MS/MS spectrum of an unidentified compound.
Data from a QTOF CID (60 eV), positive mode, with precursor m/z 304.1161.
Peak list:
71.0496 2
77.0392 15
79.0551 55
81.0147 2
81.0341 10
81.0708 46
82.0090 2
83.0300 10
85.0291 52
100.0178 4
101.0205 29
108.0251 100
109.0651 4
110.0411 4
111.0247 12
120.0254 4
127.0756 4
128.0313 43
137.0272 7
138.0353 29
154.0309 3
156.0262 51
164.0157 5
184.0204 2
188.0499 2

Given [M+H]+, one obtains M = 304.1161 - 1.0073 = 303.1088 Da.
Mass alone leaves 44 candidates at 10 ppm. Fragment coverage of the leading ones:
C9H14FN7O4 -1.0 ppm, 99%
C14H16F3NO3 +2.0 ppm, 99%
C17H15F2NO2 +5.7 ppm, 100%
Peak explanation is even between C14H16F3NO3 and C17H15F2NO2. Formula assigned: C14H16F3NO3 (+2.0 ppm, RDBE 6).
Assigned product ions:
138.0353 C7H5FNO+, loss of C7H12F2O2
137.0272 C7H4FNO+, loss of C7H13F2O2
127.0756 C7H11O2+, loss of C7H6F3NO
109.0651 C7H9O+, loss of C7H8F3NO2
85.0291 C4H5O2+, loss of C10H12F3NO
81.0708 C6H9+, loss of C8H8F3NO3
Putative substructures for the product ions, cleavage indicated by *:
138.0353 *C(=O)Nc1ccc(F)cc1*
137.0272 *C(=O)Nc1ccc(F)cc1*
127.0756 *C(=O)CCC1CCCO1
Final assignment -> N-[2-(difluoromethoxy)-4-fluorophenyl]-3-(oxolan-2-yl)propanamide, C14H16F3NO3, c1cc(F)cc(OC(F)F)c1NC(=O)CCC1CCCO1
